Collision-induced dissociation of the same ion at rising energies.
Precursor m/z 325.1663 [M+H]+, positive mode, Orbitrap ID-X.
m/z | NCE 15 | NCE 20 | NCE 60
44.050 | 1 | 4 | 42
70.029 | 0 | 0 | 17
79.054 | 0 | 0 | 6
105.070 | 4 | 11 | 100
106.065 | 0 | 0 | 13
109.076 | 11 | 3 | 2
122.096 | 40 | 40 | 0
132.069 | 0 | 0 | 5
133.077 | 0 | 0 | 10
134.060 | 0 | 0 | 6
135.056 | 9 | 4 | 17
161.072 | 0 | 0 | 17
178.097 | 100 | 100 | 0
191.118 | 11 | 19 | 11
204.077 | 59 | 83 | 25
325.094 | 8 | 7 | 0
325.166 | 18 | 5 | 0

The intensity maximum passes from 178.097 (C9H12N3O+) at low energy to 105.070 (C8H9+) at high energy.
Assign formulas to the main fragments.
204.077 C10H10N3O2+, 191.118 C11H15N2O+, 178.097 C9H12N3O+, 161.072 C9H9N2O+, 135.056 C7H7N2O+, 133.077 C8H9N2+, 122.096 C8H12N+, 105.070 C8H9+
Formula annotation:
C18H20N4O2
Suggested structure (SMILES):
O=C(NCCc1ccccc1)NCCn1cc(-c2ccco2)cn1
